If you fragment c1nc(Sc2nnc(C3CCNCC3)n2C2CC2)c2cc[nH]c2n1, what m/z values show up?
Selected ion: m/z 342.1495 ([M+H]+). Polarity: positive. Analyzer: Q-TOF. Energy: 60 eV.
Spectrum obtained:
(228.1253 1.00); (173.0828 0.89); (147.0688 0.81); (159.0671 0.80); (161.0826 0.53) "C8H9N4+"; (118.0402 0.47) "C6H4N3+"; (146.0722 0.47) "C8H8N3+"; (119.0478 0.44) "C6H5N3+"; (134.0628 0.33); (199.0978 0.29); (120.0555 0.24) "C6H6N3+"; (93.0446 0.23) "C5H5N2+"; (133.0637 0.18) "C7H7N3+"; (82.0651 0.17) "C5H8N+"; (92.0370 0.17) "C5H4N2+"; (171.0672 0.16)
